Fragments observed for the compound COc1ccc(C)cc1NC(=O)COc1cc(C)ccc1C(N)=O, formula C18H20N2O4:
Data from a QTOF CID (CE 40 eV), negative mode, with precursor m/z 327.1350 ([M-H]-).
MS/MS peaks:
| m/z | rel. int. | ion |
|---|---|---|
| 105.035 | 97 | C7H5O- |
| 107.051 | 124 | C7H7O- |
| 121.054 | 73 | C7H7NO- |
| 132.046 | 543 | C8H6NO- |
| 147.044 | 21 |  |
| 150.056 | 999 | C8H8NO2- |
| 210.093 | 89 |  |
| 211.100 | 397 |  |
Ion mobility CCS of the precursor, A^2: 182.2
